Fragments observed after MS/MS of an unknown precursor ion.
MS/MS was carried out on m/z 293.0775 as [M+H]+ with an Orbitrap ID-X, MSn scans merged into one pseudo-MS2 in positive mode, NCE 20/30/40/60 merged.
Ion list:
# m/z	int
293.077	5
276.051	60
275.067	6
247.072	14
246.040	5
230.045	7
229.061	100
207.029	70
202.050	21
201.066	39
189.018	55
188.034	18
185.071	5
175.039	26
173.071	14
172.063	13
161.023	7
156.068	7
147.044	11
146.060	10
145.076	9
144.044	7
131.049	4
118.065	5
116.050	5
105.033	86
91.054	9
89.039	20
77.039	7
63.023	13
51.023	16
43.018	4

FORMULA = C13H12N2O6
SMILES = C(NC(=O)c1cc2ccc(O)cc2oc1=O)C(N)C(=O)O
NAME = HADA
